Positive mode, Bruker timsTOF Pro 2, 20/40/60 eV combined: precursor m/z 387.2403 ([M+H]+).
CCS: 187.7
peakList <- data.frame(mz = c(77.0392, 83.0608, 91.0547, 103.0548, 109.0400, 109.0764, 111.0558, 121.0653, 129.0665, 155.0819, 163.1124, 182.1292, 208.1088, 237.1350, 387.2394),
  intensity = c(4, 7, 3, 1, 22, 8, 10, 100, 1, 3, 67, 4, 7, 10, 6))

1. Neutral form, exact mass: 386.2318
2. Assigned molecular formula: C21H30N4O3
3. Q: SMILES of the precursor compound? CCCOc1ccc(CNC(=O)N2CCOC(C)(c3cnn(C)c3)C2)c(C)c1
